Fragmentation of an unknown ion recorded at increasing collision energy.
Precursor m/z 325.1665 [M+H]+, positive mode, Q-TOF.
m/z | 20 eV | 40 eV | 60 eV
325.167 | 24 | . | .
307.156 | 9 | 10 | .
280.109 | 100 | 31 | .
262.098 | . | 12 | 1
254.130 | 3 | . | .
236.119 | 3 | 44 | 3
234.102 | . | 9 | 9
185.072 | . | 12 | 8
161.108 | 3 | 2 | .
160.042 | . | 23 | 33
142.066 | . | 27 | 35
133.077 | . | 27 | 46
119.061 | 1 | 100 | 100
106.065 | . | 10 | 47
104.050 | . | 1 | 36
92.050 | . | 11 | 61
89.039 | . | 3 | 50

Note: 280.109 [C16H14N3O2+] is the top peak at low CE, replaced by 119.061 [C7H7N2+] once the energy is high.
Question: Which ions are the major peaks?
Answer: 280.109 C16H14N3O2+, 262.098 C16H12N3O+, 236.119 C15H14N3+, 185.072 C11H9N2O+, 160.042 C9H6NO2+, 142.066 C10H8N+, 133.077 C8H9N2+, 119.061 C7H7N2+
Question: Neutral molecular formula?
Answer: C18H20N4O2
Question: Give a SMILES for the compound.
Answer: CCNC(=O)c1ccc(C)c(NC(=O)c2ccnc(C3CC3)n2)c1
Question: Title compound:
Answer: 2-cyclopropyl-N-[5-(ethylcarbamoyl)-2-methylphenyl]pyrimidine-4-carboxamide
